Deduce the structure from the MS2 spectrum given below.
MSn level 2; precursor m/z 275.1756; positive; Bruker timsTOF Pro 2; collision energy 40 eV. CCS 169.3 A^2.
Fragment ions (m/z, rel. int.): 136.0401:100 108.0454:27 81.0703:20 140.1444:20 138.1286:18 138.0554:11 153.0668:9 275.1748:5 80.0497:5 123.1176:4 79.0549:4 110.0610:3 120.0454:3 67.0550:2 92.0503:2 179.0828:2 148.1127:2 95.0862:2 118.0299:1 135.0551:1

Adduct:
[M+H]+
If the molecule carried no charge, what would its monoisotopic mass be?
274.1681
State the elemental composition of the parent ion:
C16H23N2O2+
Can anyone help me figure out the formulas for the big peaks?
136.0401 C7H6NO2+, 108.0454 C6H6NO+, 81.0703 C6H9+
What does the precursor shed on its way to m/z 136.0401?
C9H17N
Formula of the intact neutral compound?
C16H22N2O2
How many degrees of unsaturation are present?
7
Proposed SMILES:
Cc1cc(=O)[nH]cc1C(=O)N1C(C)CC2CCCCC21
